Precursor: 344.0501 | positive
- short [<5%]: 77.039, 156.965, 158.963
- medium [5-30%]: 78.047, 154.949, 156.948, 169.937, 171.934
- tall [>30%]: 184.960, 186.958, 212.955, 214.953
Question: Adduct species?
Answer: [M+H]+
Question: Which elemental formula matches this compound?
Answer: C14H18BrNO4
Question: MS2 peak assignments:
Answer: 212.955 C8H6BrO2+; 184.960 C7H6BrO+; 78.047 C6H6+
Question: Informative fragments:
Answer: 77.039 = phenyl
Question: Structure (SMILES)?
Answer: OC(=O)CCN(C(=O)c1ccc(Br)c(OC)c1)C(C)C
Question: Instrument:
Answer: Bruker timsTOF Pro 2
Question: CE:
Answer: 40 eV
Question: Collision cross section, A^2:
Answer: 171.7
